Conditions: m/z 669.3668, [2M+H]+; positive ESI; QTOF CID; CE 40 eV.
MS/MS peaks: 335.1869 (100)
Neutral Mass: 334.1794
Formula: C20H22N4O
